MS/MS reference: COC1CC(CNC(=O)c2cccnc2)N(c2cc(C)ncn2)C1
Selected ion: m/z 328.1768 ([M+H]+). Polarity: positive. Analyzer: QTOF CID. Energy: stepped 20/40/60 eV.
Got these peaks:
328.178 100.0 C17H22N5O2+, 174.103 34.8 C10H12N3+, 134.072 21.4 C7H8N3+, 106.029 19.1 C6H4NO+, 206.130 17.7 C11H16N3O+, 78.035 10.5 C5H4N+, 296.152 6.2 C16H18N5O+, 166.099 5.3 C8H12N3O+
Collision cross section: 178.8
